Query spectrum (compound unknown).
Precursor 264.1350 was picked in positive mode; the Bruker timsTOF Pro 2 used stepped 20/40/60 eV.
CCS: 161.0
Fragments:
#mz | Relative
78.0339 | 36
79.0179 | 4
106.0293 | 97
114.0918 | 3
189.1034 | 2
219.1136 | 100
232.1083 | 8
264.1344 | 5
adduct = [M+H]+
formula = C13H17N3O3
smiles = COCC1(C(N)=O)CCCN1Cc1ccc(C#N)o1
name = 1-[(5-cyanofuran-2-yl)methyl]-2-(methoxymethyl)pyrrolidine-2-carboxamide
